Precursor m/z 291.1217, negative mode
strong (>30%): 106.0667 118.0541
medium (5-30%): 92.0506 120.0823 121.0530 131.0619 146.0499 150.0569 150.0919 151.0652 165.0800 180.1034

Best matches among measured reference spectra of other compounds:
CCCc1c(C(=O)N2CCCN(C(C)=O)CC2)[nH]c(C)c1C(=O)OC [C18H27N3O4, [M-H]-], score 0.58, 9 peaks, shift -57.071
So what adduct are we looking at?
[M-H]-
Which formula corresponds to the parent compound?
C12H16N6O3
Which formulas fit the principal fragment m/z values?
180.1034 C10H14NO2-, 106.0667 C7H8N-, 92.0506 C6H6N-
Please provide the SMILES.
n1n[nH]c(NC(=O)c2[nH]c(C)c(C(=O)OC)c2CCC)n1
Instrument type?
Bruker timsTOF Pro 2
CE:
60 eV
CCS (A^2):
250.6
